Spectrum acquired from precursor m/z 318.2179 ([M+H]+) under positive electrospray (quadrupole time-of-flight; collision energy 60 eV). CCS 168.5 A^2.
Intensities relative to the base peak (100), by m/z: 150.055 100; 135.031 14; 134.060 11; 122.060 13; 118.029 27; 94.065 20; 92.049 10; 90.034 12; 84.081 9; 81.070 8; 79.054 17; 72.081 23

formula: C18H27N3O2
smiles: COc1cc(CC(=O)N2CCC(C)(N3CCCC3)CC2)ccn1
